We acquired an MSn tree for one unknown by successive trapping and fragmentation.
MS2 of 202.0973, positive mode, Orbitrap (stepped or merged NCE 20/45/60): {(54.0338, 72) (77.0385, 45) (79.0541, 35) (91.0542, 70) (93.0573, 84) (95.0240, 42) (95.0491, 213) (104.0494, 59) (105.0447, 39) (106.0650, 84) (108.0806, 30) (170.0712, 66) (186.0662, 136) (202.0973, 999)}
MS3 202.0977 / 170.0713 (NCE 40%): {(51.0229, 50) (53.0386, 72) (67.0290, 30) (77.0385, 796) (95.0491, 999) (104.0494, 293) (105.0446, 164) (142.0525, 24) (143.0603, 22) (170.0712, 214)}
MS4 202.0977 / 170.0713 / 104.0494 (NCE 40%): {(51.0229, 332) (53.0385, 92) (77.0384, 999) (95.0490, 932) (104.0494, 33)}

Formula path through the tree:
C11H12N3O+, minus CH4O gives C10H8N3+
Adduct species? [M]+
What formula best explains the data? C11H12N3O+
What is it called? amezinium
SMILES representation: COc1cc(N)cn[n+]1-c1ccccc1
